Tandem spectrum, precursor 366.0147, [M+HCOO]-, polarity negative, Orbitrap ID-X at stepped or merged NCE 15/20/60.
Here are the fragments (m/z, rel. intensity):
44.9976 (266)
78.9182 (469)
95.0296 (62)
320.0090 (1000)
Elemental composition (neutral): C15H13BrFNO. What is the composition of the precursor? C16H14BrFNO3-. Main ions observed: 320.0090 C15H12BrFNO-; 95.0296 C6H4F-; 78.9182 Br-. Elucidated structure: C(=O)(NC(C)c1ccc(Br)cc1)c1ccc(F)cc1.
